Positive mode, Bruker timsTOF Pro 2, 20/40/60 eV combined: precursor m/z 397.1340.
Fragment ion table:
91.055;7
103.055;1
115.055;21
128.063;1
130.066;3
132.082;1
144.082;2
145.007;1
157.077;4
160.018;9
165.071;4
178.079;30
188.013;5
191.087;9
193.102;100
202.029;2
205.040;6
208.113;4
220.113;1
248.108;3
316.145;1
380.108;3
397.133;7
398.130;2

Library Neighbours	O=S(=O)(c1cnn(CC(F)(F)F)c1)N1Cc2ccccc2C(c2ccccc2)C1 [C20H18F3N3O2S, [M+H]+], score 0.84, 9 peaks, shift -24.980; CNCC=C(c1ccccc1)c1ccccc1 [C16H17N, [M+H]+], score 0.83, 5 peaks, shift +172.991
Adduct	[M+H]+
Candidate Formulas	C20H20N4O3S (+2.8 ppm), C10H26Cl2N6O6 (-6.0 ppm), C13H27ClF2N2O5S (-7.6 ppm); 170 CHNOPSFCl formulas within 10 ppm
Formula	C20H20N4O3S
Fragments	193.102 C15H13+, 191.087 C15H11+, 178.079 C14H10+, 115.055 C9H7+, 91.055 C7H7+
Smiles	NS(=O)(=O)c1cnn(CC(=O)N2CCc3ccccc3C2c2ccccc2)c1
Name	1-{2-oxo-2-[(1R)-1-phenyl-1,2,3,4-tetrahydroisoquinolin-2-yl]ethyl}-1H-pyrazole-4-sulfonamide
